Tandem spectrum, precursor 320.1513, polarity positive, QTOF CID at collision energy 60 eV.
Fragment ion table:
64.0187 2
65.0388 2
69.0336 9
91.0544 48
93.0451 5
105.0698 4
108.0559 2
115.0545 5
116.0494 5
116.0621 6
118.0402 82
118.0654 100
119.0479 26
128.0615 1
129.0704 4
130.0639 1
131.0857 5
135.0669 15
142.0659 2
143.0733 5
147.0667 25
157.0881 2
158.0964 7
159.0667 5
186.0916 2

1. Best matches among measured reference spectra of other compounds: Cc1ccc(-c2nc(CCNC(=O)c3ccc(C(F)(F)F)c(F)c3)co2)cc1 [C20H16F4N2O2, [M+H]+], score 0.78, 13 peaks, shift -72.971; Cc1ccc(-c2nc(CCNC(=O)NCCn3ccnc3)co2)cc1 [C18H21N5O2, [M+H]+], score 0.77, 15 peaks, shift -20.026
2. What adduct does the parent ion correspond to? [M+H]+
3. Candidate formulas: C18H17N5O (+2.2 ppm), C16H22N3O2P (-2.9 ppm), C17H21NO5 (+6.4 ppm), C15H23F2NO2S (+7.1 ppm); 34 CHNOPSFCl formulas within 10 ppm
4. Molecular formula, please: C18H17N5O
5. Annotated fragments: 118.0654 C8H8N+; 118.0402 C6H4N3+; 91.0544 C7H7+
6. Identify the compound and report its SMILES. Cc1ccc(-c2nc(CCNc3ncnc4[nH]ccc34)co2)cc1
